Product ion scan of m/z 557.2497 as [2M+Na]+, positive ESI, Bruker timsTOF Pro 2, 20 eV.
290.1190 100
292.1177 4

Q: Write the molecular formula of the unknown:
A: C14H21NO2S
Q: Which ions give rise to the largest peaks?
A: 290.1190 C14H21NNaO2S+
